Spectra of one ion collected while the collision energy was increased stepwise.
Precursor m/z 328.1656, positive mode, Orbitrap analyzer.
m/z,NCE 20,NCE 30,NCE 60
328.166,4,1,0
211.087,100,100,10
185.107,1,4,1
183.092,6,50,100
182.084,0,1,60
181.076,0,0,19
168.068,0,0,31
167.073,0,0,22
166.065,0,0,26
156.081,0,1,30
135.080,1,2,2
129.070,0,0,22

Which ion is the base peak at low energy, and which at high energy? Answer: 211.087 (C13H11N2O+) and 183.092 (C12H11N2+), respectively.
{"adduct": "[M+H]+", "fragments": "211.087 C13H11N2O+, 183.092 C12H11N2+, 182.084 C12H10N2+, 181.076 C12H9N2+, 168.068 C11H8N2+, 167.073 C12H9N+, 166.065 C12H8N+", "formula": "C18H21N3O3", "smiles": "O=C(NCC1COCCO1)c1cnn(-c2ccccc2)c1C1CC1"}
